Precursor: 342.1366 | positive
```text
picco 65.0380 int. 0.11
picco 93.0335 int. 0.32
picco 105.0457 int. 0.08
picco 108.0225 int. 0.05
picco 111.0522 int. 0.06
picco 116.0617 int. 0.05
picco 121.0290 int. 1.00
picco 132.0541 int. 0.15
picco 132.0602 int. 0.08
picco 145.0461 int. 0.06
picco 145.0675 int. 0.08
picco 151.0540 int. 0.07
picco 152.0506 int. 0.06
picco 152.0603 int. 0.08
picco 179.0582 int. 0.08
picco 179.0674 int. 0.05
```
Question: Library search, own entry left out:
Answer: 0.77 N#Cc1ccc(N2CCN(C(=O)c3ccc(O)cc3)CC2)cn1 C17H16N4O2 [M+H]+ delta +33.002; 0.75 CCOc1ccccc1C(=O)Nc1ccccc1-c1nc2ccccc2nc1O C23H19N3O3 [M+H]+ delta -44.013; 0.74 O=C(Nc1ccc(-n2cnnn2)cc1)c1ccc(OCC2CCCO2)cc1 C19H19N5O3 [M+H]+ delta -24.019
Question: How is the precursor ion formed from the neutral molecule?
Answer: [M+H]+
Question: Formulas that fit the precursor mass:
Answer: C14H25F2NO2S2 (-0.5 ppm), C10H21F5N3O2P (+0.5 ppm), C17H16FN5O2 (+1.5 ppm); 55 CHNOPSFCl formulas within 10 ppm
Question: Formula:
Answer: C17H16FN5O2
Question: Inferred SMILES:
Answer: C(C)(C)Oc1ccccc1C(=O)Nc1cc(-n2cnnn2)ccc1F
Question: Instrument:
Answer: Bruker timsTOF Pro 2
Question: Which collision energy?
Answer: 60 eV
Question: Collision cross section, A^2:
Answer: 254.4
